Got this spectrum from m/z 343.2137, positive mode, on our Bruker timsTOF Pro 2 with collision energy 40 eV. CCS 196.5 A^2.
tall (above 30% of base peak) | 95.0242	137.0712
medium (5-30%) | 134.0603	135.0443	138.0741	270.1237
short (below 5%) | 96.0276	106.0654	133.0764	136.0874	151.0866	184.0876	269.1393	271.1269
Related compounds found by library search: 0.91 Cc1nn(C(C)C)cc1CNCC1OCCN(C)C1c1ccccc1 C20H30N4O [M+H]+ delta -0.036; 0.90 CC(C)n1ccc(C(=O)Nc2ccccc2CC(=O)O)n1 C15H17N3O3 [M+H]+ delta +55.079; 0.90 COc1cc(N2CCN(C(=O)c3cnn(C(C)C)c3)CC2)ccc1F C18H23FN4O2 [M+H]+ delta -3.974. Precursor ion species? [M+H]+. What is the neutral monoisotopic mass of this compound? 342.2056. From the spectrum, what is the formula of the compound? C19H26N4O2. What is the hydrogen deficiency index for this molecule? 9. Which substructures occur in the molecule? amide, benzene ring, pyrazole. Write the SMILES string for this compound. CCC(C)NC(=O)c1ccc(NC(=O)c2ccn(C(C)C)n2)c(C)c1.
